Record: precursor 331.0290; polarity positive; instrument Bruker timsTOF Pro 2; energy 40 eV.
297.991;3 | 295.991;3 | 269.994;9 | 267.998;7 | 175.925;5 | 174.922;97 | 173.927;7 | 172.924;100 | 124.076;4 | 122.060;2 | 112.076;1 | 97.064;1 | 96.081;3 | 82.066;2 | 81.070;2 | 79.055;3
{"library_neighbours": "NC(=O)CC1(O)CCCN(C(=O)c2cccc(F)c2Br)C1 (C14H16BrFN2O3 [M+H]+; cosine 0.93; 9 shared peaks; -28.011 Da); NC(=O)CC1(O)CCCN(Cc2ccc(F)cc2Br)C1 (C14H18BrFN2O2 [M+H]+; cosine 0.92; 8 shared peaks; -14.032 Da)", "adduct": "[M+H]+", "formula": "C12H15BrN2O4", "smiles": "NC(=O)CC1(O)CCCN(C(=O)c2occc2Br)C1"}
